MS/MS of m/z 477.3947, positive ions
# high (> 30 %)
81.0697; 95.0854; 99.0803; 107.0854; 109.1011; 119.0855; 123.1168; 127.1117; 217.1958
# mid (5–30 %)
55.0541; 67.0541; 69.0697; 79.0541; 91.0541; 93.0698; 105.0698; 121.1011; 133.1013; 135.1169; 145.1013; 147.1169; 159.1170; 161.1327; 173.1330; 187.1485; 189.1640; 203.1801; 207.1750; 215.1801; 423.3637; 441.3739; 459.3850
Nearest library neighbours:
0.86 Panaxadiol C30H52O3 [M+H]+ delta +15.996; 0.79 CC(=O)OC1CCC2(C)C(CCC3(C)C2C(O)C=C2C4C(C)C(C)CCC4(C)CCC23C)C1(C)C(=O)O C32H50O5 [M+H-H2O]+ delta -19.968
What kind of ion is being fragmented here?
[M+H]+
Which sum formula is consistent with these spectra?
C30H52O4
Give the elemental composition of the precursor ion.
C30H53O4+
Give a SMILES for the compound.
CC1(C2CCC3(C)C2C(O)CC2C4(C)CCC(O)C(C)(C)C4C(O)CC23C)CCCC(C)(C)O1
Name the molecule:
Panaxatriol
Which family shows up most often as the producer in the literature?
Araliaceae
Instrument:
Orbitrap ID-X
Collision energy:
stepped or merged NCE 20/30/60
